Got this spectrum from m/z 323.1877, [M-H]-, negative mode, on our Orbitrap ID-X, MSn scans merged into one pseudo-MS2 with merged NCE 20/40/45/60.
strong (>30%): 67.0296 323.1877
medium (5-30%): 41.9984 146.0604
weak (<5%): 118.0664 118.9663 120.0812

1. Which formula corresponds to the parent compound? C19H24N4O
2. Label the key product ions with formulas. 146.0604 C9H8NO-, 120.0812 C8H10N-, 67.0296 C3H3N2-, 41.9984 CNO-
3. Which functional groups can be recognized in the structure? urea; benzene ring; piperidine; pyrrolidine; pyrazole
4. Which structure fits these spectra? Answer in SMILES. Cc1ccc(NC(=O)N2C3CCC2CC(n2cccn2)C3)cc1C
